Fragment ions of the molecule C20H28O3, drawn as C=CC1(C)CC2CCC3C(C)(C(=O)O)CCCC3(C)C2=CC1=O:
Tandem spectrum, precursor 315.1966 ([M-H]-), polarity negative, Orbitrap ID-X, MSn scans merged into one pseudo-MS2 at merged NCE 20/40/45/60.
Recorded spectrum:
strong (>30%): 315.1948 271.2054
medium (5-30%): 255.1743 203.1435 269.1897
weak (<5%): 163.1128
